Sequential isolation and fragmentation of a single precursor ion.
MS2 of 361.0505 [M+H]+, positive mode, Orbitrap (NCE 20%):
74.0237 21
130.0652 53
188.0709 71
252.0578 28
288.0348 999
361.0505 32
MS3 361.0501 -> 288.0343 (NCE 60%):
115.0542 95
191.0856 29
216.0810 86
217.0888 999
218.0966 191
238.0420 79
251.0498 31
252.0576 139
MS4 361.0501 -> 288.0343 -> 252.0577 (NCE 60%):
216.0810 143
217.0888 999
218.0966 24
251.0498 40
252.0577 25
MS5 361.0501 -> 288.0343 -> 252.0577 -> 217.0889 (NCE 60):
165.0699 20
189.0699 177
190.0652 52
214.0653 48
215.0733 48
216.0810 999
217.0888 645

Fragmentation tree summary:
C18H15Cl2N2O2+ -(C2H3NO2)-> C16H12Cl2N+ -(ClH)-> C16H11ClN+ -(Cl)-> C16H11N+
FORMULA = C18H14Cl2N2O2
SMILES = O=C(O)C1Cc2c([nH]c3ccccc23)C(c2ccc(Cl)cc2Cl)N1
NAME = GNF-Pf-4188
